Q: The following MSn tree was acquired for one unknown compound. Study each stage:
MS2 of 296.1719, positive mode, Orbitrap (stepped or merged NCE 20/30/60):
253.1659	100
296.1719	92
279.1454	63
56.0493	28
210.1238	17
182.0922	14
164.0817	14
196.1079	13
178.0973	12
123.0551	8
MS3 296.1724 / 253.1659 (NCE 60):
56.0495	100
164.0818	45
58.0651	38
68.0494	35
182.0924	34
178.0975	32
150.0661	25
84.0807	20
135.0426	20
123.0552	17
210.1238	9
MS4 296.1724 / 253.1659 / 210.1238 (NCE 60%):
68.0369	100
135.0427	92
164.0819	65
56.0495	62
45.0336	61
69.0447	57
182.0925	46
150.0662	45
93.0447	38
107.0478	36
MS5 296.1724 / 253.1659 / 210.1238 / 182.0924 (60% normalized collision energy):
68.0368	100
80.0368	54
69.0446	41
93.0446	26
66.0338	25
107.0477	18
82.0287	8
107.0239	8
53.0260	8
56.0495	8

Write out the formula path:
C13H22N5O3+, minus CHNO gives C12H21N4O2+, minus C2H5N gives C10H16N3O2+, minus C2H4 gives C8H12N3O2+
{"adduct": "[M+H]+", "formula": "C13H21N5O3", "smiles": "COc1cc(N2CCCN(C(N)=O)CC2)nc(COC)n1"}
